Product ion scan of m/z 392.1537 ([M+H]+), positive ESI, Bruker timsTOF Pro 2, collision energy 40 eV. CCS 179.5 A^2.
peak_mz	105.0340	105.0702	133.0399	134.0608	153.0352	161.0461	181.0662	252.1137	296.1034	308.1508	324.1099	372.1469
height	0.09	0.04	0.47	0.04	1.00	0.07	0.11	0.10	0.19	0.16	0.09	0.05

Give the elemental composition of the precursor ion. C18H20F2N5O3+
m/z 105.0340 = C7H5O+
Assign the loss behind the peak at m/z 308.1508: CH2F2O2
Formula: C18H19F2N5O3
Detected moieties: amide, benzene ring, pyridine
Compound: N-{[4-(difluoromethoxy)-3-ethoxyphenyl]methyl}-N,3-dimethyl-3H-[1,2,3]triazolo[4,5-b]pyridine-6-carboxamide
Elucidated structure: CCOc1cc(CN(C)C(=O)c2cnc3c(c2)nnn3C)ccc1OC(F)F
